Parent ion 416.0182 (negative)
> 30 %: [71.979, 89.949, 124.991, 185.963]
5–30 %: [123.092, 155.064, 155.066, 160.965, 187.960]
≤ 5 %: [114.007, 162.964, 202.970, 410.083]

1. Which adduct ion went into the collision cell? [M-H]-
2. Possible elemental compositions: C15H17Cl2N5OS2 (+0.8 ppm), C18H15ClF3NOS2 (+4.6 ppm), C22H8FNO7 (-7.2 ppm); 260 CHNOPSFCl formulas within 10 ppm
3. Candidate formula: C15H17Cl2N5OS2
4. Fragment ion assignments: 124.991 C5H2ClN2-
5. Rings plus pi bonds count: 9
6. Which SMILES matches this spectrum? c1(Cl)cnc(NC(=O)CSc2nnc(NC3CCCCC3)s2)c(Cl)c1
7. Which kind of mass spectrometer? Bruker timsTOF Pro 2
8. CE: 60 eV
9. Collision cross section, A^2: 196.5
